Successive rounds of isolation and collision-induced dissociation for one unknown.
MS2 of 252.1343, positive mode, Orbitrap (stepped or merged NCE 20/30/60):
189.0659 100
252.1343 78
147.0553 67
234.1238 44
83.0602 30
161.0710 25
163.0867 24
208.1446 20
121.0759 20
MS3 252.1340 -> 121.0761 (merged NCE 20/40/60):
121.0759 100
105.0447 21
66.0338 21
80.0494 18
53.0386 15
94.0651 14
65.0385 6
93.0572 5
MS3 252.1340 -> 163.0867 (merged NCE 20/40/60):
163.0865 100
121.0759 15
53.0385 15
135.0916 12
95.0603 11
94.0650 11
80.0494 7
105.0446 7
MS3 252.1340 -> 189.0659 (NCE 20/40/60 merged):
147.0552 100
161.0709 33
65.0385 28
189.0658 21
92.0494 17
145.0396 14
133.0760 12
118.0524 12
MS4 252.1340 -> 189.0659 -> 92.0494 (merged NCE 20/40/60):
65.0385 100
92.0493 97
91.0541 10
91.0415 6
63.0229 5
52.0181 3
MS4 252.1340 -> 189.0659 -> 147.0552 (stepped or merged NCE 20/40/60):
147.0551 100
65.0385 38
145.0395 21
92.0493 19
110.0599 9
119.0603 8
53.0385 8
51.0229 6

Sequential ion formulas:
C12H18N3O3+ -(C5H9NO3)-> C7H9N2+
C12H18N3O3+ -(C3H7NO2)-> C9H11N2O+
C12H18N3O3+ -(C2H9NO)-> C10H9N2O2+ -(C4H3NO2)-> C6H6N+
C12H18N3O3+ -(C2H9NO)-> C10H9N2O2+ -(C2H2O)-> C8H7N2O+
{"adduct": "[M+H]+", "formula": "C12H17N3O3", "smiles": "C1CC(=O)N(CC)C(c2ccnn2C)C1C(=O)O"}
